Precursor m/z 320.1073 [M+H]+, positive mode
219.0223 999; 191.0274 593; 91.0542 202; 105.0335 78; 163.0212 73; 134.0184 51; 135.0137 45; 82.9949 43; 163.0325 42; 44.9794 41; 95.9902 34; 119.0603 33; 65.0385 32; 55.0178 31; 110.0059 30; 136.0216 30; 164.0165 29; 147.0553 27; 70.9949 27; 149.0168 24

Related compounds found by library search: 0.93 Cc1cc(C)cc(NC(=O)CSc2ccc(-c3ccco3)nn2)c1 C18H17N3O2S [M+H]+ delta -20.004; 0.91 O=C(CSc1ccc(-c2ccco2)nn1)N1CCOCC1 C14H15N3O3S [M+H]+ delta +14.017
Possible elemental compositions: C15H15ClFN5 (+0.1 ppm), C15H17N3O3S (+3.0 ppm), C12H16ClF2N5O (-3.5 ppm), C13H19FNO5P (+4.8 ppm), C11H17N3O8 (-4.8 ppm); 30 CHNOPSFCl formulas within 5 ppm
Best-fit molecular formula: C15H17N3O3S
Write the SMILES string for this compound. O=C(CSc1ccc(-c2ccco2)nn1)NCC1CCCO1
Instrument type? Orbitrap ID-X, MSn scans merged into one pseudo-MS2
CE: merged NCE 15/20/40/60
